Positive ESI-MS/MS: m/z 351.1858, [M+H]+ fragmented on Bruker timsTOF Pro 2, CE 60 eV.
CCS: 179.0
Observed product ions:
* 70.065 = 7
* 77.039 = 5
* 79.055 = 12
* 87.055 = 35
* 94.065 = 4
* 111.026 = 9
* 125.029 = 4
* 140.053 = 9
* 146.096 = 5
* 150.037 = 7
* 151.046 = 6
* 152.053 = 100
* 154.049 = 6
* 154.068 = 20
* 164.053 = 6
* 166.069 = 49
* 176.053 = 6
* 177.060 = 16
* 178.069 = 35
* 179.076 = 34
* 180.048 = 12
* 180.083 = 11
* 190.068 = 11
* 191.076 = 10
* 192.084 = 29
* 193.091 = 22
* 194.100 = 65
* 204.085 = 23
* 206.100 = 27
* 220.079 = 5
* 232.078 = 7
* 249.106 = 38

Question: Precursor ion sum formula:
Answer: C17H27N4O2S+
Question: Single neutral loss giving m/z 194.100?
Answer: C6H11N3O2
Question: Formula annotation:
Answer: C17H26N4O2S
Question: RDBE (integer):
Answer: 7
Question: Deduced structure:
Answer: CC(=O)NCCNC(=O)N1CCCC(c2nc3c(s2)CCCC3)C1
